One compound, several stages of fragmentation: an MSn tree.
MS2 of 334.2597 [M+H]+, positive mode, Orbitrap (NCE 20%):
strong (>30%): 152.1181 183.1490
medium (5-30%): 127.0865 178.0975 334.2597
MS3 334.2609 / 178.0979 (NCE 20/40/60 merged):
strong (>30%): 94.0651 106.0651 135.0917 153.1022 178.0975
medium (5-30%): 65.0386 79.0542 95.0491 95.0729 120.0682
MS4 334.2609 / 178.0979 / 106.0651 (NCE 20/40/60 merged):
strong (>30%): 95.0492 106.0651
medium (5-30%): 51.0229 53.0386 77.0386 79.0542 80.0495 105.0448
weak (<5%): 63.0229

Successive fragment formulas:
C18H32N5O+, minus C9H20N2 gives C9H12N3O+, minus C2H4N2O gives C7H8N+
Give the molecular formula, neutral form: C18H31N5O. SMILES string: CN(C)c1cccc(CNC(=O)NC2CCN(C(C)(C)C)CC2)n1.
